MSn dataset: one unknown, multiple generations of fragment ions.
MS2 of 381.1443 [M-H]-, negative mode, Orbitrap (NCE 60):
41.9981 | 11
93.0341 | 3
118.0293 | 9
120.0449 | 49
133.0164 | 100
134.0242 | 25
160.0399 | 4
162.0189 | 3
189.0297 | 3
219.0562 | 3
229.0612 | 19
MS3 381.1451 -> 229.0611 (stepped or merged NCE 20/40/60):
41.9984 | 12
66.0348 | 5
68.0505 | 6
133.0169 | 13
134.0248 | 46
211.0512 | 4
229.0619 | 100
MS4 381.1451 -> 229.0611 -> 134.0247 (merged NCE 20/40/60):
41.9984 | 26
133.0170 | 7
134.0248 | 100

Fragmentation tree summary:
C21H21N2O5- -(C9H12O2)-> C12H9N2O3- -(C5H5NO)-> C7H4NO2-
- Empirical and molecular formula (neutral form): C21H22N2O5
- Please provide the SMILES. c1ccc(CN(CC2CCCO2)C(=O)c2cccc3[nH]c(=O)oc23)c(OC)c1
